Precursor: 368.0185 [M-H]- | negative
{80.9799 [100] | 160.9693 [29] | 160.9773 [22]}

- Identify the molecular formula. C16H16ClNO3S2
- Main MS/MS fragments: 80.9799 C4HS-
- Which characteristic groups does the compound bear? amide, sulfone, benzene ring, thiophene, aryl chloride
- Identify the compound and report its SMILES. CS(=O)(=O)c1ccc(C(=O)NC2CC(c3cccc(Cl)c3)C2)s1
- Instrument: Bruker timsTOF Pro 2
- Which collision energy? 60 eV
- CCS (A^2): 215.1
